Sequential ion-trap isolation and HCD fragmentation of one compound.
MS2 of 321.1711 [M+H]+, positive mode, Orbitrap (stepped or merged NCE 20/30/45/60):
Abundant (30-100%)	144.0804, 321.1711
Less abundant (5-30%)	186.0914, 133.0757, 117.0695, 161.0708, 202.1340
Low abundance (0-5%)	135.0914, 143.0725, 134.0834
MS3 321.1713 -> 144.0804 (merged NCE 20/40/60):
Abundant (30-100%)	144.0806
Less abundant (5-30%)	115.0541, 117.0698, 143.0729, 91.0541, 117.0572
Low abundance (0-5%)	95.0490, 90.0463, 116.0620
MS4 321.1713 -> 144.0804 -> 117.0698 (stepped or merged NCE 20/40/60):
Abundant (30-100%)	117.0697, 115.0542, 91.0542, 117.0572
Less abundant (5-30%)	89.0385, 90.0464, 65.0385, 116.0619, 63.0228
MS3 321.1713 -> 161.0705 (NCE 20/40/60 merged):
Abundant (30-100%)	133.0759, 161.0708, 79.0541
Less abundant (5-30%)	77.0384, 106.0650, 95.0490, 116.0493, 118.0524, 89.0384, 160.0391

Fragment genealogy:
C19H21N4O+ -(C9H11N3O)-> C10H10N+ -(CHN)-> C9H9+
C19H21N4O+ -(C10H12N2)-> C9H9N2O+
Q: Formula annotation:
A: C19H20N4O
Q: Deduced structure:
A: O=C(NCCc1c[nH]c2ccccc12)c1ncnc2c1CCCC2
